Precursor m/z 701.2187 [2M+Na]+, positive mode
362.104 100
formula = C16H21NO5S
instrument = Bruker timsTOF Pro 2
collision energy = 20/40/60 eV combined
ccs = 263.6
